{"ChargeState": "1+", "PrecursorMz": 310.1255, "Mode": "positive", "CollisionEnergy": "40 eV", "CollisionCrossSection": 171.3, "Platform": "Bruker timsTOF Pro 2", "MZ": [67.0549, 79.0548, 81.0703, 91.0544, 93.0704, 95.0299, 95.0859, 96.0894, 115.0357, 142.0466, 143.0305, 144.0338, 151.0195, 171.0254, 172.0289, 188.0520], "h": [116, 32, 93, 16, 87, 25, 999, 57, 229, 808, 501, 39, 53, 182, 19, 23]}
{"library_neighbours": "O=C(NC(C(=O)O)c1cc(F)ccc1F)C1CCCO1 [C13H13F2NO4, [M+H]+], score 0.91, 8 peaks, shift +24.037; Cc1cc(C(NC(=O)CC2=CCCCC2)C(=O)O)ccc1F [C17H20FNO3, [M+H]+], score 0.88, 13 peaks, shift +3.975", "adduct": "[M+H]+", "formula": "C16H17F2NO3", "groups": "carboxylic acid, amide, benzene ring, aryl fluoride", "smiles": "O=C(CC1=CCCCC1)NC(C(=O)O)c1cc(F)ccc1F"}
